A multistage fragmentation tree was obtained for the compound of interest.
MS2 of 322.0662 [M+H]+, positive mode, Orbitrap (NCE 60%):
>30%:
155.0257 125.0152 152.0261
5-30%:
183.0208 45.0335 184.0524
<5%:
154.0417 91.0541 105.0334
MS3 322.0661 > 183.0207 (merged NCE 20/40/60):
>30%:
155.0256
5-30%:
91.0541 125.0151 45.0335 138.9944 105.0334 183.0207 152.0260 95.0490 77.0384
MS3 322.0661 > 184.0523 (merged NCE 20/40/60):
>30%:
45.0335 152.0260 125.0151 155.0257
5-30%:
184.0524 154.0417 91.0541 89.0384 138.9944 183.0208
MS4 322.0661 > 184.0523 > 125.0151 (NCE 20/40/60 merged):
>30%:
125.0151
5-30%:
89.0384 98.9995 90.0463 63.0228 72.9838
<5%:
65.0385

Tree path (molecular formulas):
C16H17ClNO2S+ -(C7H9NS)-> C9H8ClO2+
C16H17ClNO2S+ -(C7H6OS)-> C9H11ClNO+ -(C2H5NO)-> C7H6Cl+
- Formula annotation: C16H16ClNO2S
- Suggested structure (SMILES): COC(=O)C(c1ccccc1Cl)N1CCc2ccsc2C1
